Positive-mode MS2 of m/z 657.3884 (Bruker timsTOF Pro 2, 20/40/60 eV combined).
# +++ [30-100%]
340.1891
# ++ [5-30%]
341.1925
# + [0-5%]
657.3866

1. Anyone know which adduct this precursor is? [2M+Na]+
2. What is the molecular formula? C19H27NO3
3. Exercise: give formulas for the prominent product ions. 340.1891 C19H27NNaO3+
